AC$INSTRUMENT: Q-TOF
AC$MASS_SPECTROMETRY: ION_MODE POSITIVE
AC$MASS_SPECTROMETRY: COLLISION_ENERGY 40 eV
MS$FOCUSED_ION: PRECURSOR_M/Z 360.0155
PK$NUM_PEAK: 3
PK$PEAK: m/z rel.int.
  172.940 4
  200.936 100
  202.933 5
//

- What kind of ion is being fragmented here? [M+H]+
- Mass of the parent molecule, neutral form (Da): 359.0070
- Which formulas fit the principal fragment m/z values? 200.936 C7H3BrFO+; 172.940 C6H3BrF+
- Deduce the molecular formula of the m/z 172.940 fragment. C6H3BrF+
- Which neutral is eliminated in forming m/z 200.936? C9H9N3
- Deduce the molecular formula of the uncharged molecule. C16H11BrFN3O
- Total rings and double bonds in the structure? 12
- What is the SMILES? O=C(Nc1cnn(-c2ccccc2)c1)c1c(F)cccc1Br
- What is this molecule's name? 2-bromo-6-fluoro-N-(1-phenyl-1H-pyrazol-4-yl)benzamide
